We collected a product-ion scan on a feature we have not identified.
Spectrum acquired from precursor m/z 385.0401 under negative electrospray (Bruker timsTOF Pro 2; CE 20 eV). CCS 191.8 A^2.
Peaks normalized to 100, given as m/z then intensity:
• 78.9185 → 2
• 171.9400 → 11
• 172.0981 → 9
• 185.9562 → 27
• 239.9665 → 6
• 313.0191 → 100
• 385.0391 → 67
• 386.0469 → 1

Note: [M-H]- assumed; M = 385.0401 + 1.0073 = 386.0474 Da.
Allowing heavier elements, C15H19BrN2O5 fits at -0.9 ppm (RDBE 7).
Subformula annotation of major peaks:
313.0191 C12H14BrN2O3-, loss of C3H4O2
239.9665 C9H7BrNO2-, loss of C6H11NO3
185.9562 C6H5BrNO-, loss of C9H13NO4
172.0981 C8H14NO3-, loss of C7H4BrNO2
171.9400 C5H3BrNO-, loss of C10H15NO4
The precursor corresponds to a C15H19BrN2O5 species with structure O=C(O)CCN(CC1CCCO1)C(=O)Cn1cc(Br)ccc1=O.
